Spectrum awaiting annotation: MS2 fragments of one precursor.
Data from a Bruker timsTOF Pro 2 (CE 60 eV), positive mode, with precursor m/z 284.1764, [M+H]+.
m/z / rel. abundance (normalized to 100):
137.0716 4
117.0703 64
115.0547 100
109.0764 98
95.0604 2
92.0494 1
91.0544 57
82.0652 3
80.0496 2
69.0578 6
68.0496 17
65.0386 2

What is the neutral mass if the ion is [M+H]+? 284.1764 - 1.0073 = 283.1691 Da.
Accurate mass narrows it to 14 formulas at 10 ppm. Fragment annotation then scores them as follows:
C14H22FN3O2 -1.7 ppm, 72%
C17H21N3O +2.3 ppm, 100%
C10H18FN9 +7.8 ppm, 99%
C14H25N3OS -9.6 ppm, 72%
Flag: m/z 137.0716 has no C10H18FN9-derived formula; C17H21N3O gives C7H9N2O+.
C17H21N3O accounts for the largest share of fragment intensity and is selected (+2.3 ppm, RDBE 9).
Explained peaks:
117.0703 C9H9+, loss of C8H13N3O
115.0547 C9H7+, loss of C8H15N3O
109.0764 C6H9N2+, loss of C11H13NO
91.0544 C7H7+, loss of C10H15N3O; benzyl/tropylium
68.0496 C4H6N+, loss of C13H16N2O
Likely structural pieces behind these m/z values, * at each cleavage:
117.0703 *C1CCc2ccccc21
115.0547 *C1CCc2ccccc21
109.0764 *Cc1c(C)n[nH]c1C
91.0544 *Cc1ccccc1*
Conclusion: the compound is Cc1n[nH]c(C)c1CC(=O)N(C)C1CCc2ccccc21, formula C17H21N3O.
